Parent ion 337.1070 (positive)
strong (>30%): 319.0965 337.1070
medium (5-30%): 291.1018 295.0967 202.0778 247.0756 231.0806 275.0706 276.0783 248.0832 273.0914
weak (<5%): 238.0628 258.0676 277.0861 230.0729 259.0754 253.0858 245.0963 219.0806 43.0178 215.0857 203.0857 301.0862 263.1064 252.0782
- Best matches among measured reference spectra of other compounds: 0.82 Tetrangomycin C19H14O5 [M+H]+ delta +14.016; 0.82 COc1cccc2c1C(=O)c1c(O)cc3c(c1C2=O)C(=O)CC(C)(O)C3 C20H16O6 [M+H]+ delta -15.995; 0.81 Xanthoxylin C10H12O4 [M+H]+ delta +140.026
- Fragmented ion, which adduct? [M+H]+
- What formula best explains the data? C20H16O5
- For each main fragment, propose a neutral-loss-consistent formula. 319.0965 C20H15O4+, 295.0967 C18H15O4+, 291.1018 C19H15O3+, 276.0783 C18H12O3+, 275.0706 C18H11O3+, 248.0832 C17H12O2+, 247.0756 C17H11O2+, 231.0806 C17H11O+
- What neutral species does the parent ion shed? H2O (water) to 319.0965
- Compound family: Angucyclines
- Biosynthetic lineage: Polyketides; Polycyclic aromatic polyketides
- Groups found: ketone; alcohol; methoxy; benzene ring
- Proposed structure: COc1cccc2c1C(=O)c1ccc3c(c1C2=O)C(=O)CC(C)(O)C3
- Identity: 8-O-methyltetrangomycin
- Reported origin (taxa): Streptomyces tsusimaensis, Streptomyces mediolani, Streptomyces globisporus and others
- Which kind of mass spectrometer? Orbitrap ID-X
- Which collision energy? NCE 20/30/60 merged
